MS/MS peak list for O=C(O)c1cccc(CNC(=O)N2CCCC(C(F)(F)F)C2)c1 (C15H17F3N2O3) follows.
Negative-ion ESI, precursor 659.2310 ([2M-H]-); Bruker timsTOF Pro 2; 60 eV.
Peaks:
	(92.0498, 4) <C6H6N->
	(102.0345, 3) <C7H4N->
	(104.0499, 26) <C7H6N->
	(132.0454, 46) <C8H6NO->
	(149.0712, 6) <C8H9N2O->
	(155.0614, 6) <C10H7N2->
	(161.0716, 11) <C9H9N2O->
	(175.0693, 7) <C7H9F2N2O->
	(176.0355, 100) <C9H6NO3->
	(188.0881, 4)
	(225.1031, 89) <C14H13N2O->
	(329.1117, 99) <C15H16F3N2O3->
